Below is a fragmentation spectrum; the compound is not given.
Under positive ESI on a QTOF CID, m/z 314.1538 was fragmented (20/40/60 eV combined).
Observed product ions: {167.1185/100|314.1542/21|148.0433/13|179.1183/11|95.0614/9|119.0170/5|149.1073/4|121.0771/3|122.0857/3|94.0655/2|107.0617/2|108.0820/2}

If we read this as [M+H-CH3OH]+, the neutral should be 314.1538 + 31.0189 = 345.1727 Da.
10 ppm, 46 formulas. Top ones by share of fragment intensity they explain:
C14H25FN5O2P -0.7 ppm, 100%
C13H21F2N7O2 +0.8 ppm, 100%
C15H27N3O4S +1.5 ppm, 100%
C16H20FN7O +4.1 ppm, 100%
C15H24FN3O5 +7.9 ppm, 100%
Coverage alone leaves C15H27N3O4S and C13H21F2N7O2 tied. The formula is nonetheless C15H27N3O4S (+1.5 ppm, RDBE 4).
Breaking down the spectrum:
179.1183 C10H15N2O+, loss of C4H9NO2S
167.1185 C9H15N2O+, loss of C5H9NO2S
149.1073 C9H13N2+, loss of C5H11NO3S
148.0433 C5H10NO2S+, loss of C9H14N2O
121.0771 C7H9N2+, loss of C7H15NO3S
119.0170 C4H7O2S+, loss of C10H17N3O
95.0614 C5H7N2+, loss of C9H17NO3S
Substructure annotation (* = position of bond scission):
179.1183 *CC1CCCOC1c1ccnn1C
167.1185 *C1CCCOC1c1ccnn1C
148.0433 *CNS(=O)(=O)CC(*)(C)C
119.0170 *C(C)(C)CS(*)(=O)=O
Identification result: 2-methoxy-2-methyl-N-{[(2R,3S)-2-(1-methyl-1H-pyrazol-5-yl)oxan-3-yl]methyl}propane-1-sulfonamide (C15H27N3O4S) with SMILES S(=O)(=O)(CC(C)(C)OC)NCC1CCCOC1c1ccnn1C.
Other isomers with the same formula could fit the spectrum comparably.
